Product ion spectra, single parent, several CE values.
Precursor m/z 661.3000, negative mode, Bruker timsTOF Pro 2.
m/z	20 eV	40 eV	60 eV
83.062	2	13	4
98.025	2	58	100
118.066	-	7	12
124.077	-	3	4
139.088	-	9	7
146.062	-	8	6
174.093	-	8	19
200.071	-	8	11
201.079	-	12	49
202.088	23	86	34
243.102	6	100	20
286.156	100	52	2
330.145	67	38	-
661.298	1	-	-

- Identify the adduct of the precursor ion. [2M-H]-
- Empirical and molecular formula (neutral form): C17H21N3O4
- Top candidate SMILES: CC(C)c1noc(CCC(=O)Nc2ccc(C(C)C(=O)O)cc2)n1
